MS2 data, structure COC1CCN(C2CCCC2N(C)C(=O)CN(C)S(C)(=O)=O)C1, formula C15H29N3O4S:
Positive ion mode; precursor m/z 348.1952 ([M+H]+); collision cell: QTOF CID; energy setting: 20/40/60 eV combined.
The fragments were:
67.0542 3.4; 98.0969 16.3; 101.0712 4.5; 122.0275 21.4; 126.0915 6.4; 139.0997 4.0
167.1184 38.0; 247.1116 100.0; 249.1092 7.4; 348.1960 52.1
